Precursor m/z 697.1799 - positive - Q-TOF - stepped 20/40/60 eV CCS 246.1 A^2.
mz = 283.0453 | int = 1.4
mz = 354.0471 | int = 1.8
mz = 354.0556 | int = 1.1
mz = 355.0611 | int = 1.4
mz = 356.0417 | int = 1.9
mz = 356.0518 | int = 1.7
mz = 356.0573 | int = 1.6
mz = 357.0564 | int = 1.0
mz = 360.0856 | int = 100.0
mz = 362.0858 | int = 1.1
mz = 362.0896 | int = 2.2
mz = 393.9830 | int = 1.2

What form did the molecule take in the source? [2M+Na]+. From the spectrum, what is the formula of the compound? C14H18F3NO3S.
